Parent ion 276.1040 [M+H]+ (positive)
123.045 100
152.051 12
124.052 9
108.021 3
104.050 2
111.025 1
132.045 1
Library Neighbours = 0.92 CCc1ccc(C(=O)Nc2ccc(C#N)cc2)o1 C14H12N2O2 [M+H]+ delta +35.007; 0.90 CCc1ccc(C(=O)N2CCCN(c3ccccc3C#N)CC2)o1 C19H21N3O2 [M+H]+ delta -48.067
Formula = C15H14FNO3
Fragments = 152.051 C8H7FNO+, 124.052 C7H8O2+
Smiles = CCc1ccc(C(=O)N2CCOc3cc(F)ccc32)o1
Instrument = Bruker timsTOF Pro 2
Collision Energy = 40 eV
Ccs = 160.4
